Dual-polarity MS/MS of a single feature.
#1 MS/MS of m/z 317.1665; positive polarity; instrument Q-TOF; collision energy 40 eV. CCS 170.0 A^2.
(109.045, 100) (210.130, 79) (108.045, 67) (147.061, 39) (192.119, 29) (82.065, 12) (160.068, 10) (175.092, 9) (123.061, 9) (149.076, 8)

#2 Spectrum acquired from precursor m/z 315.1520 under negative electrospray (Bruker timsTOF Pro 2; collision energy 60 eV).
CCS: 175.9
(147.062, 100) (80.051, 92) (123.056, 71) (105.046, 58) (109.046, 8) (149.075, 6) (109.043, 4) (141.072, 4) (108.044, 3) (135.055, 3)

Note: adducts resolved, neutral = 316.1592 from 317.1665 as [M+H]+, 316.1593 from 315.1520 as [M-H]-.
Question: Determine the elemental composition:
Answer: C18H21FN2O2
Question: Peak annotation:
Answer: from the [M-H]- precursor, 147.062 C10H8F-; 123.056 C6H7N2O-; 109.046 C7H6F-; 105.046 C6H5N2-; 80.051 C5H6N-
Question: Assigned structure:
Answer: Cc1cc[nH]c1C(=O)N1CCC(CO)(Cc2ccc(F)cc2)C1
Question: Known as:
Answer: {3-[(4-fluorophenyl)methyl]-1-(3-methyl-1H-pyrrole-2-carbonyl)pyrrolidin-3-yl}methanol
